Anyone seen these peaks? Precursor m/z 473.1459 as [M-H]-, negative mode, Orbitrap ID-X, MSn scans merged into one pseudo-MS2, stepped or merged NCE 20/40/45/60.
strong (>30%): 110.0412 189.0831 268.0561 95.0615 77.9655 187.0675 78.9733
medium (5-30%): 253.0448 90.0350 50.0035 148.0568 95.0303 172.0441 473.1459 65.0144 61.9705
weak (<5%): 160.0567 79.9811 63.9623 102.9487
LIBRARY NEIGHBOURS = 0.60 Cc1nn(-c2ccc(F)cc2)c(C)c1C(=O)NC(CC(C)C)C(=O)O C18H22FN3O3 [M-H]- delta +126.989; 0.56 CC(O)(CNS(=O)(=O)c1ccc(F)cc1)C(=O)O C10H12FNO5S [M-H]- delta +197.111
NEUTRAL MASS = 474.1537
FORMULA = C23H24F2N4O3S
SMILES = Cc1nn(-c2ccc(F)cc2)c(C)c1S(=O)(=O)N1CCC(C(=O)Nc2ccccc2F)CC1
